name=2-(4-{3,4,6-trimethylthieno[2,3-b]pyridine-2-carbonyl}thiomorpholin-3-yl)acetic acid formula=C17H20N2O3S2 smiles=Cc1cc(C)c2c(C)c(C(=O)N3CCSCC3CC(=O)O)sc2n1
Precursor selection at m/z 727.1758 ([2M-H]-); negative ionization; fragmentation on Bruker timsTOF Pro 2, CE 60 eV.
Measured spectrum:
m/z | Relative
73.011 | 0.13
176.054 | 1.00
259.091 | 0.51
319.094 | 0.14
